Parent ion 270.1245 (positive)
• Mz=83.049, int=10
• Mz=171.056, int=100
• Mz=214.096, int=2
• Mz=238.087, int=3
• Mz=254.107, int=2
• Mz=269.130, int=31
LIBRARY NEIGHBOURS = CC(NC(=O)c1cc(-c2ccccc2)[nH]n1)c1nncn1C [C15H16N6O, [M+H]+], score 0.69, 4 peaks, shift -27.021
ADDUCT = [M+H-H2O]+
FORMULA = C15H17N3O3
SMILES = CC(NC(=O)c1ccc(-n2cccn2)cc1)C(C)C(=O)O
NAME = 2-methyl-3-{[4-(1H-pyrazol-1-yl)phenyl]formamido}butanoic acid
INSTRUMENT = Bruker timsTOF Pro 2
COLLISION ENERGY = 20 eV
CCS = 162.0
